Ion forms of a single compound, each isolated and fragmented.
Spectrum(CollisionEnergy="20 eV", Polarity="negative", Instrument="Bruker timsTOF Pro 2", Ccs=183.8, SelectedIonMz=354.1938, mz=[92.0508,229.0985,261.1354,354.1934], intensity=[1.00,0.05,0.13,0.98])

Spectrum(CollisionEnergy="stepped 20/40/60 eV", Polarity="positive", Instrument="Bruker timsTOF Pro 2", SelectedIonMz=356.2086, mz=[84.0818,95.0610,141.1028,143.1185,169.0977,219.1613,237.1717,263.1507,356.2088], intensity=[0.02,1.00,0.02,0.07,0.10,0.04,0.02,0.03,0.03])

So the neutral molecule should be 355.2011 from 354.1938 as [M-H]-; 355.2013 from 356.2086 as [M+H]+.
Q: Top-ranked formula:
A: C19H25N5O2
Q: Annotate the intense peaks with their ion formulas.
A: from the [M+H]+ precursor, 263.1507 C13H19N4O2+, 219.1613 C12H19N4+, 169.0977 C8H13N2O2+, 143.1185 C7H15N2O+, 95.0610 C5H7N2+
Q: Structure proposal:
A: CN(Cc1cnn(C)c1)C(=O)C1CCCN(C(=O)Nc2ccccc2)C1
Q: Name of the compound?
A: N3-methyl-N3-[(1-methyl-1H-pyrazol-4-yl)methyl]-N1-phenylpiperidine-1,3-dicarboxamide
